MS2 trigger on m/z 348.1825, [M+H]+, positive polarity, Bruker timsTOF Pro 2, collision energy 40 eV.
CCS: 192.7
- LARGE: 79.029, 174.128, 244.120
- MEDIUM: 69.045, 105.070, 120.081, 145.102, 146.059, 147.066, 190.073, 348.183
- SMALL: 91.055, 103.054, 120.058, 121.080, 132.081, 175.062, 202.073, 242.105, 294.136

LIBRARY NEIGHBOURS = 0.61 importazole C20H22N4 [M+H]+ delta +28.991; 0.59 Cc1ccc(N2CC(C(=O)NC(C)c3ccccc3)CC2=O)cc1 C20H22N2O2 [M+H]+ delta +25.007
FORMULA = C20H21N5O
DIAGNOSTIC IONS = 91.055 = benzyl/tropylium
SMILES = CC(c1ccccc1)N(CC1CC1)C(=O)c1ccc(-n2ccnc2)nn1
